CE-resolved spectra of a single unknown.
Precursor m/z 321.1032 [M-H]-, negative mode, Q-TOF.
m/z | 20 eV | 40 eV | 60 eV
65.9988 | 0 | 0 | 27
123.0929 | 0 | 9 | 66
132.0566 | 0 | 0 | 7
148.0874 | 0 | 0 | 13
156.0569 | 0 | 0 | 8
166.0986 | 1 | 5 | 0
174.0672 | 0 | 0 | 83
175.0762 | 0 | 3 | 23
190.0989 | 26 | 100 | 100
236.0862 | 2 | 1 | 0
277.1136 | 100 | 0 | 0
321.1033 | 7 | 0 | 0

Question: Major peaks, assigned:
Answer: 277.1136 C13H17N4OS-, 148.0874 C8H10N3-, 123.0929 C7H11N2-
Question: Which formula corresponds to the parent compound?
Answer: C14H18N4O3S
Question: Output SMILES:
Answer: CC(C)c1cc(C(=O)NCCc2nc(C(=O)O)cs2)nn1C
Question: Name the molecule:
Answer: 2-(2-{[1-methyl-5-(propan-2-yl)-1H-pyrazol-3-yl]formamido}ethyl)-1,3-thiazole-4-carboxylic acid
